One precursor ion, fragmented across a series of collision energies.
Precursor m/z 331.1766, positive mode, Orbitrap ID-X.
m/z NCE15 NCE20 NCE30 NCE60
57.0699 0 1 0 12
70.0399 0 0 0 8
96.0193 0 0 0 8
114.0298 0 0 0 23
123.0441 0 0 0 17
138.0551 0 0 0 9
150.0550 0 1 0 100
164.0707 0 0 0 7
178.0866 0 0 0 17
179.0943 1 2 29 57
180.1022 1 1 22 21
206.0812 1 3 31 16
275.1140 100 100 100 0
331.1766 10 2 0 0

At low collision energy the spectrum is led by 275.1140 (C13H15N4O3+); at high energy, 150.0550 (C8H8NO2+) takes over.
1. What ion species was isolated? [M+H]+
2. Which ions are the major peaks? 275.1140 C13H15N4O3+, 206.0812 C11H12NO3+, 180.1022 C10H14NO2+, 179.0943 C10H13NO2+, 178.0866 C10H12NO2+, 150.0550 C8H8NO2+, 123.0441 C7H7O2+, 57.0699 C4H9+
3. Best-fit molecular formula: C17H22N4O3
4. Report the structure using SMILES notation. C(C)(C)(C)n1cnc(C(=O)N2CC(C)Oc3ccc(OC)cc32)n1
5. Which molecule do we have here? 4-(1-tert-butyl-1H-1,2,4-triazole-3-carbonyl)-6-methoxy-2-methyl-3,4-dihydro-2H-1,4-benzoxazine
